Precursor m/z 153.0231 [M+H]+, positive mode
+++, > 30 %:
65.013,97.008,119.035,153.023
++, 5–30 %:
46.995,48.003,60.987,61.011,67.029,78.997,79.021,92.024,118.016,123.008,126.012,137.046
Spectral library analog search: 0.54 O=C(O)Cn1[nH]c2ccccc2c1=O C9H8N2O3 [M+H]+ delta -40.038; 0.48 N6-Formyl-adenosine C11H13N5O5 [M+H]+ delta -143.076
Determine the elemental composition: C5H4N4S
Interpreted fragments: 119.035 C5H3N4+
Double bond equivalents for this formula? 6
Class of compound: Organoheterocyclic compounds > Imidazopyrimidines > Purines and purine derivatives
Functional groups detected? thiol, imidazole, pyrimidine
Can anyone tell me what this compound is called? mercaptopurine
Resolved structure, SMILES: Sc1ncnc2nc[nH]c12
Instrument: Orbitrap ID-X, MSn scans merged into one pseudo-MS2
Collision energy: merged NCE 20/40/45/60
